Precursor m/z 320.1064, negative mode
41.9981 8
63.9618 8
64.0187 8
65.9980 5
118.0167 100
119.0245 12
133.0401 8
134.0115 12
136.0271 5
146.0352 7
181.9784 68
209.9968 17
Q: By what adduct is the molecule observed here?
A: [M-H]-
Q: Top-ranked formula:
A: C15H19N3O3S
Q: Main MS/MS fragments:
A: 209.9968 C7H4N3O3S-, 181.9784 C6H2N2O3S-, 133.0401 C7H5N2O-, 119.0245 C6H3N2O-, 118.0167 C6H2N2O-
Q: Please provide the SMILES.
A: Cc1noc2ncc(S(=O)(=O)NCCC3=CCCCC3)cc12
Q: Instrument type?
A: Orbitrap ID-X
Q: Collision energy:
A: 60% (normalized)
